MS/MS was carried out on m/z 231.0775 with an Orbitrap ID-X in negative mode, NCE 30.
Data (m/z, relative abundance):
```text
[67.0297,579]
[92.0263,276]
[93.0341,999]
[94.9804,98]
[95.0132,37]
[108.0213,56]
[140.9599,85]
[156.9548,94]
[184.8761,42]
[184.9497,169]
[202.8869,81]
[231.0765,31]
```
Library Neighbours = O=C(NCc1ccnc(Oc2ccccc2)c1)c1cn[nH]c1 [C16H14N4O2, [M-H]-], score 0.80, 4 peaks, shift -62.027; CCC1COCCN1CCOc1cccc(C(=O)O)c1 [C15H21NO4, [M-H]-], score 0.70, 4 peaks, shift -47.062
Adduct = [M-H]-
Neutral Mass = 232.0848
Formula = C12H12N2O3
Fragments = 108.0213 C6H4O2-; 93.0341 C6H5O-; 92.0263 C6H4O-; 67.0297 C3H3N2-
Smiles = n1ccn(CCOc2ccc(C(=O)O)cc2)c1
Name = Dazoxiben
